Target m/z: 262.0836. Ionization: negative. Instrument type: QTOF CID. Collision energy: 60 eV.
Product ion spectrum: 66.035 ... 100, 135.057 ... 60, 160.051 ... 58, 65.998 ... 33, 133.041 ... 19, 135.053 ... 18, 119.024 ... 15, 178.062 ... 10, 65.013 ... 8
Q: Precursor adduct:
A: [M-H]-
Q: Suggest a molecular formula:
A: C12H13N3O4
Q: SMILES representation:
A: O=C1CC(NC(=O)c2cc(=O)[nH]c(C3CC3)n2)CO1
